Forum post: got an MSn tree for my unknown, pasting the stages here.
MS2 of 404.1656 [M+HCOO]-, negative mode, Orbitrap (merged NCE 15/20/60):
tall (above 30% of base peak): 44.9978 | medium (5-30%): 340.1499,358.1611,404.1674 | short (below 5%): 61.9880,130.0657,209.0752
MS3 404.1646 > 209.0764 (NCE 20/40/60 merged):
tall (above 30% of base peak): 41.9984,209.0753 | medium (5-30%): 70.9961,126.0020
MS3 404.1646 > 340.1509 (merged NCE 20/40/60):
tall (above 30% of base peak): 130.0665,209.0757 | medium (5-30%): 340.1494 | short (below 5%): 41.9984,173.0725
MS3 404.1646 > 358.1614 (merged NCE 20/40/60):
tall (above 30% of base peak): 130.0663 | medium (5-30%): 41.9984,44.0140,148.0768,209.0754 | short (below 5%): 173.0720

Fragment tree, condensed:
C20H26N3O4S- -(C10H13NO3)-> C10H13N2OS-
C20H26N3O4S- -(CH4O3)-> C19H22N3OS-
C20H26N3O4S- -(CH2O2)-> C19H24N3O2S-
Top-ranked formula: C19H25N3O2S. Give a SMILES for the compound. CC(C)(C)c1nc(CCNC(=O)NC2c3ccccc3CC2O)cs1.
